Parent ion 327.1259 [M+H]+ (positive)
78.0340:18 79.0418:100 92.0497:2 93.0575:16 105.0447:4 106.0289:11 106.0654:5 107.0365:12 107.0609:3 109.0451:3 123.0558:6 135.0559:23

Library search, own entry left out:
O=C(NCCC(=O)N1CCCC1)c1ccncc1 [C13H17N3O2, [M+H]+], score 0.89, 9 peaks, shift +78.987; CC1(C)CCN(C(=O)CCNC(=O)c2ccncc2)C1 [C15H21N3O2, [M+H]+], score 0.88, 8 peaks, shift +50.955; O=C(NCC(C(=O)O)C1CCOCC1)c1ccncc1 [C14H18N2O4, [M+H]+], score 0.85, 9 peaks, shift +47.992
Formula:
C17H15FN4O2
Peak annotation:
123.0558 C6H7N2O+, 106.0289 C6H4NO+, 105.0447 C6H5N2+, 78.0340 C5H4N+
Any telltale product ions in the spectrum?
109.0451 = fluorobenzyl
Annotation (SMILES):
Cc1ccc(-c2noc(CCNC(=O)c3ccncc3)n2)cc1F
Instrument:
Bruker timsTOF Pro 2
Which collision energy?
60 eV
CCS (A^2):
180.5
